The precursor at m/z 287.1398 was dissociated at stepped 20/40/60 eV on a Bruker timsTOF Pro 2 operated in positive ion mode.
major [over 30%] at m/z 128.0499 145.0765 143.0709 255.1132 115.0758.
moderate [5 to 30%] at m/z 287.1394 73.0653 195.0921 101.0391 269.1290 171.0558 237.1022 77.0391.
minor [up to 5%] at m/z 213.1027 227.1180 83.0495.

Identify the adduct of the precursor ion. [M+H]+. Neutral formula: C16H18N2O3. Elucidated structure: COC(=O)CC(C)CC(=O)Nc1cc2ccccc2cn1. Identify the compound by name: methyl 4-[(isoquinolin-3-yl)carbamoyl]-3-methylbutanoate.
